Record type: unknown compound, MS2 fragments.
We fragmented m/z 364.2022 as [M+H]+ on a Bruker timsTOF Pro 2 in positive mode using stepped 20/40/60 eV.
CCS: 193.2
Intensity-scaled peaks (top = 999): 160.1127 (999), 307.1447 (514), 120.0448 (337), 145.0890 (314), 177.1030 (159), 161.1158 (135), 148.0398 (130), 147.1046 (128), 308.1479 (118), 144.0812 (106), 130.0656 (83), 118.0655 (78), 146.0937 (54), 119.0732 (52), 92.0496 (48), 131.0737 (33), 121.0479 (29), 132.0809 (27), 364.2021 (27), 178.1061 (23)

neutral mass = 363.1947
precursor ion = C22H26N3O2+
fragments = 307.1447 C19H19N2O2+; 177.1030 C10H13N2O+; 160.1127 C11H14N+; 145.0890 C10H11N+; 120.0448 C7H6NO+
formula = C22H25N3O2
rdbe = 12
groups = amide, aniline nitrogen, benzene ring
smiles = c1cc2c(c(NCC(=O)Nc3ccccc3C(=O)NC3CC3)c1)CCCC2
